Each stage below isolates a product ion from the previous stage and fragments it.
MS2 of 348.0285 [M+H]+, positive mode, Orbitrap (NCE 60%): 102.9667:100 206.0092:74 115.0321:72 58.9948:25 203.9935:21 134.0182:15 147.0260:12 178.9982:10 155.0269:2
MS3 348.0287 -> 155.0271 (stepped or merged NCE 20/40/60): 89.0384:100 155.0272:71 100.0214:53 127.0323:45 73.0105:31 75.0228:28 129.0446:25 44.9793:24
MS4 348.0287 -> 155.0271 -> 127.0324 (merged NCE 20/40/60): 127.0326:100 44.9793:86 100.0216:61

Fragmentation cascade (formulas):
C15H14N3OS3+ -(C9H7NS2)-> C6H7N2OS+ -(CO)-> C5H7N2S+
{"formula": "C15H13N3OS3", "smiles": "Cc1csc(NC(=O)CSc2nc(-c3ccccc3)cs2)n1"}
